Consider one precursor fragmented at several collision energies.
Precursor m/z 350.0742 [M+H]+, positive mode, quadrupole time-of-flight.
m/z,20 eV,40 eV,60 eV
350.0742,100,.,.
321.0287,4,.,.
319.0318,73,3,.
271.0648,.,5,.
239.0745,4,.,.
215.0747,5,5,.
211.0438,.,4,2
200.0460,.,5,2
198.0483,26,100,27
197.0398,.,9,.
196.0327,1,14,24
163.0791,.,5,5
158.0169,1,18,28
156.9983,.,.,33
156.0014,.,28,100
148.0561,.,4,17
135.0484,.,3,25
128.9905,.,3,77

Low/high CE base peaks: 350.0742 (C13H18ClFN3O3S+) / 156.0014 (C7H4ClFN+).
Fragment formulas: 319.0318 C12H13ClFN2O3S+; 198.0483 C10H10ClFN+; 196.0327 C10H8ClFN+; 158.0169 C7H6ClFN+; 156.0014 C7H4ClFN+; 148.0561 C9H7FN+; 128.9905 C6H3ClF+. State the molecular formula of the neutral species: C13H17ClFN3O3S. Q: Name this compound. N-[1-(3-chloro-4-fluorophenyl)pyrrolidin-3-yl]-2-(methylsulfamoyl)acetamide. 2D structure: c1(F)ccc(N2CCC(NC(=O)CS(=O)(=O)NC)C2)cc1Cl.
